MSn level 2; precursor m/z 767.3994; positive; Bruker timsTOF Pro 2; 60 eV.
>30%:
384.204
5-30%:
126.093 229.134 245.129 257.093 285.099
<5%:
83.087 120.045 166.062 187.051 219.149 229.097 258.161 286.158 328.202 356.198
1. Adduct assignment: [2M+H]+
2. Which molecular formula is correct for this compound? C20H25N5O3
3. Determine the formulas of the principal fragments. 384.204 C20H26N5O3+, 285.099 C14H13N4O3+, 245.129 C14H17N2O2+, 229.134 C14H17N2O+, 229.097 C13H13N2O2+, 126.093 C7H12NO+, 120.045 C7H6NO+
4. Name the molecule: N-[4-(4-methylpiperidine-1-carbonyl)phenyl]-1-(oxolan-3-yl)-1H-1,2,3-triazole-4-carboxamide
5. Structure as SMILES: CC1CCN(C(=O)c2ccc(NC(=O)c3cn(C4CCOC4)nn3)cc2)CC1
